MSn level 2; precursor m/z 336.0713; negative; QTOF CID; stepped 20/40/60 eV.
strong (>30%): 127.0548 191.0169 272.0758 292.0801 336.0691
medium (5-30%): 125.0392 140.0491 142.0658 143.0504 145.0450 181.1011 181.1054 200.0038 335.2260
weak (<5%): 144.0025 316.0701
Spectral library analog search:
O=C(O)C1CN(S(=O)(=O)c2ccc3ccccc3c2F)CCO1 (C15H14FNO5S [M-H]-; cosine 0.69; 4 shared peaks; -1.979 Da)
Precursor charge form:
[M-H]-
Give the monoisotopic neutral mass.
337.0784
Candidate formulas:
C16H16FNO4S (+0.5 ppm), C9H20ClNO10 (+3.0 ppm), C10H20N5O2PS2 (-3.0 ppm); 79 CHNOPSFCl formulas within 10 ppm
Molecular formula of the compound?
C16H16FNO4S
Peak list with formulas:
292.0801 C15H15FNO2S-, 191.0169 C10H7O2S-, 145.0450 C10H6F-, 127.0548 C10H7-, 125.0392 C10H5-
SMILES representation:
O=C(O)C1CCCN(S(=O)(=O)c2ccc3ccccc3c2F)C1
